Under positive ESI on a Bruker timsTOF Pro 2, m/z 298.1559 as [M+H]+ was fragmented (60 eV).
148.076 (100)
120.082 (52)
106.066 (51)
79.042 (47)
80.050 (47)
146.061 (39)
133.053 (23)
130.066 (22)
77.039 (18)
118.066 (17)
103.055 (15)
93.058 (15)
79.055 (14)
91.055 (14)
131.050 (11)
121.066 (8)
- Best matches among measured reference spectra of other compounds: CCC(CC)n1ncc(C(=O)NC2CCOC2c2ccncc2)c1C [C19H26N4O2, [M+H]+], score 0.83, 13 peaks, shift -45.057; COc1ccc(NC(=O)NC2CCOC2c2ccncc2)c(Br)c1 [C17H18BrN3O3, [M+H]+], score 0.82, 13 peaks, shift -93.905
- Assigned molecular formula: C17H19N3O2
- Fragment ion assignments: 148.076 C9H10NO+, 146.061 C9H8NO+, 133.053 C8H7NO+, 130.066 C9H8N+, 120.082 C8H10N+, 106.066 C7H8N+, 80.050 C5H6N+, 79.042 C5H5N+
- What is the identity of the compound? rac-3,5-dimethyl-N-[(2R,3S)-2-(pyridin-4-yl)oxolan-3-yl]pyridine-2-carboxamide
- Canonical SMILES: Cc1cnc(C(=O)NC2CCOC2c2ccncc2)c(C)c1
